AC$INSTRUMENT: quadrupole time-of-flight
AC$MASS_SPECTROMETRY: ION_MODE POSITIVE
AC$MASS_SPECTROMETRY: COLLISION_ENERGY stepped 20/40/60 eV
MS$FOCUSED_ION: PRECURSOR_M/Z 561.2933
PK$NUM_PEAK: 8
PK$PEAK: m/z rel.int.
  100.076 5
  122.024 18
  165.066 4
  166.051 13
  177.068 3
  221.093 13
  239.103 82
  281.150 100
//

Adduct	[2M+H]+
Formula	C14H20N2O4
Precursor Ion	C28H41N4O8+
Groups	amide; pyridine; morpholine
Smiles	CC(C)OCC1CN(C(=O)c2cc[nH]c(=O)c2)CCO1
